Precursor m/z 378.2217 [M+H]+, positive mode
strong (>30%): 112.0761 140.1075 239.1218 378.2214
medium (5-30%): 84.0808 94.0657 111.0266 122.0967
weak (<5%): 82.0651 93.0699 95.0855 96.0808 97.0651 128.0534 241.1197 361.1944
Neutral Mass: 377.2137
Candidate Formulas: C20H31N3O2S (+1.9 ppm), C17H29F6NO (-2.4 ppm), C17H32ClF4NO (+9.5 ppm); 43 CHNOPSFCl formulas within 10 ppm
Formula: C20H31N3O2S
Smiles: O=C(NCCc1cccs1)C1CCN(C(=O)CCC2CCNCC2)CC1
Instrument: Bruker timsTOF Pro 2
Collision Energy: 20/40/60 eV combined
Ccs: 186.9
